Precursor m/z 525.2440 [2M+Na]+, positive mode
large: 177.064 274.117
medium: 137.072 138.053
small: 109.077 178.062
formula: C12H17N3O3
fragments: 274.117 C12H17N3NaO3+, 138.053 C5H9NNaO2+, 137.072 C7H9N2O+
rdbe: 6
groups: carboxylic acid; amide; pyrrolidine; pyrazole
smiles: Cn1ccc(CCC(=O)N2CCCC2C(=O)O)n1
instrument: Bruker timsTOF Pro 2
collision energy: 60 eV
ccs: 211.6
